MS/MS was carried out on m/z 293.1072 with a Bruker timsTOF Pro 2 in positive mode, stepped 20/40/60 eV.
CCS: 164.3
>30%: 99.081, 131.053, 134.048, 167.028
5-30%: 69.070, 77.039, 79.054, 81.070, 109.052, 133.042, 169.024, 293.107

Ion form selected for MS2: [M+H]+
From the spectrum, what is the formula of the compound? C13H16N4O2S
Suggested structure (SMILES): Oc1ccc(-n2nnnc2SCC2CCOCC2)cc1
